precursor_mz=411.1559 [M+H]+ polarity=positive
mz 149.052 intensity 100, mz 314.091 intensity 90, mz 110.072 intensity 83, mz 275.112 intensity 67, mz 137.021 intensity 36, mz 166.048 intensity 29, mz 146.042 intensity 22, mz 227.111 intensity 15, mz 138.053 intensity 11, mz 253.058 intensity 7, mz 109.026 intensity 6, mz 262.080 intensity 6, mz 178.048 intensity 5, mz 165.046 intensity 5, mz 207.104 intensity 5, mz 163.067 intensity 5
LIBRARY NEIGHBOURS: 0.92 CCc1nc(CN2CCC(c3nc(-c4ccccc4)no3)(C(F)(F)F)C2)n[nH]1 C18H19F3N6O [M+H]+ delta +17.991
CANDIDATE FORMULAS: C18H18F4N6O (+2.0 ppm), C14H27ClN6O4S (-4.1 ppm), C17H31ClN2O3S2 (+5.3 ppm); 172 CHNOPSFCl formulas within 10 ppm
FORMULA: C18H18F4N6O
SMILES: CCc1nc(CN2CCC(c3nc(-c4cccc(F)c4)no3)(C(F)(F)F)C2)n[nH]1
INSTRUMENT: Bruker timsTOF Pro 2
COLLISION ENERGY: 40 eV
CCS: 189.1
